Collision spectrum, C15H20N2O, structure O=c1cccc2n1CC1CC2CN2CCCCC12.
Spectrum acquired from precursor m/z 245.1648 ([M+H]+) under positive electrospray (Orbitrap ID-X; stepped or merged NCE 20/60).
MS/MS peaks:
```text
70.0647	6 "C4H8N+"
96.0804	3 "C6H10N+"
98.0960	81 "C6H12N+"
245.1649	100 "C15H21N2O+"
```
